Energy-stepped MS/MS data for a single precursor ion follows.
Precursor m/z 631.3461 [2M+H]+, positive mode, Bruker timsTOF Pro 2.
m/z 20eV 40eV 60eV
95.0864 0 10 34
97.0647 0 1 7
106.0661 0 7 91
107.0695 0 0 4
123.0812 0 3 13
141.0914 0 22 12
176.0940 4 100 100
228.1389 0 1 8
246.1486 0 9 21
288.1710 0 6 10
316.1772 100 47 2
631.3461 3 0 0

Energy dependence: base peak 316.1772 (C16H22N5O2+) at low CE -> 176.0940 (C8H10N5+) at high CE.
1. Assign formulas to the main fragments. 316.1772 C16H22N5O2+; 246.1486 C15H20NO2+; 176.0940 C8H10N5+; 141.0914 C8H13O2+; 123.0812 C8H11O+; 106.0661 C7H8N+; 95.0864 C7H11+
2. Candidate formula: C16H21N5O2
3. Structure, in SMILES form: O=C(CCC1CCOCC1)Nc1ccc(Cc2nnn[nH]2)cc1
4. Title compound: 3-(oxan-4-yl)-N-{4-[(1H-1,2,3,4-tetrazol-5-yl)methyl]phenyl}propanamide
